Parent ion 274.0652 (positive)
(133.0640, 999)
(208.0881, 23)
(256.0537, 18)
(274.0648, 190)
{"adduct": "[M+H]+", "neutral_mass": "273.0572", "formula": "C13H11N3O2S", "smiles": "O=S(=O)(Nc1cccc2[nH]cnc12)c1ccccc1", "instrument": "Bruker timsTOF Pro 2", "collision_energy": "20 eV", "ccs": "158.5"}
